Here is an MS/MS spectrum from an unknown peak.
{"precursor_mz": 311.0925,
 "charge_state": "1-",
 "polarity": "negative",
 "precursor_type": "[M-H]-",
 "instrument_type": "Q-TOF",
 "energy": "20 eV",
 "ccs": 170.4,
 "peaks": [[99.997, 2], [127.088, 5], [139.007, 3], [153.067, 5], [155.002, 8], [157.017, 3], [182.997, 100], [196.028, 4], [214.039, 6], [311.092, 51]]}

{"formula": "C13H17ClN4O3", "smiles": "CNC(=O)C1CCCN1C(=O)CNC(=O)c1cc(Cl)c[nH]1"}
